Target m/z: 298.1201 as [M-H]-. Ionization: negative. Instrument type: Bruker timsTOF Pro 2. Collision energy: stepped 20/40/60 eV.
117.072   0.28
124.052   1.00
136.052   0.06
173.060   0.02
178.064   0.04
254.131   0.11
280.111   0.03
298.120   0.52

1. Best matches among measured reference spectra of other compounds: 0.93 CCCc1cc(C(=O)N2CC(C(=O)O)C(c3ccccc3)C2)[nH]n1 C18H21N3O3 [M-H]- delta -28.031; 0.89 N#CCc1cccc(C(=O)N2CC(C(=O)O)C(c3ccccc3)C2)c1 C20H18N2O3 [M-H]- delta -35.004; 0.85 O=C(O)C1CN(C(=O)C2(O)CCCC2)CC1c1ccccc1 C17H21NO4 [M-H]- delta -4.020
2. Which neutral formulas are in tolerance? C16H17N3O3 (+1.3 ppm), C8H21N5O5S (+3.5 ppm), C11H18ClN7O (+4.1 ppm), C14H14FN7 (-7.0 ppm), C16H20ClF2N (+7.2 ppm); 32 CHNOPSFCl formulas within 10 ppm
3. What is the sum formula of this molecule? C16H17N3O3
4. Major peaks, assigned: 254.131 C15H16N3O-; 178.064 C8H8N3O2-; 136.052 C6H6N3O-; 124.052 C5H6N3O-; 117.072 C9H9-
5. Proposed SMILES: Cc1cc(C(=O)N2CC(C(=O)O)C(c3ccccc3)C2)n[nH]1
6. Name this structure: rac-(3R,4R)-1-(5-methyl-1H-pyrazole-3-carbonyl)-4-phenylpyrrolidine-3-carboxylic acid
